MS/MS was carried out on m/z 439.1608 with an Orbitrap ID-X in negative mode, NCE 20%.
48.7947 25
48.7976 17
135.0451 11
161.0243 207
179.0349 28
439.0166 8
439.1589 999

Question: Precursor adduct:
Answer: [M-H]-
Question: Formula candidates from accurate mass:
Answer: C19H30F2O7S (+0.1 ppm), C21H28O10 (-0.4 ppm), C17H24F4N4O5 (-0.5 ppm); 103 CHNOPSFCl formulas within 5 ppm
Question: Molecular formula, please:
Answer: C21H28O10
Question: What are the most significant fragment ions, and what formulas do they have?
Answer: 161.0243 C9H5O3-
Question: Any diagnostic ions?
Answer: 179.0349 = caffeate
Question: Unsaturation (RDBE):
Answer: 8
Question: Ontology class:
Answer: Phenylpropanoids and polyketides > Cinnamic acids and derivatives > Hydroxycinnamic acids and derivatives
Question: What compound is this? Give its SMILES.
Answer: O=C(C=Cc1ccc(O)c(O)c1)OC1C(OC2CCCCC2O)OC(CO)C(O)C1O
Question: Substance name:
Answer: Grandidentoside
Question: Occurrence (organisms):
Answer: Populus grandidentata
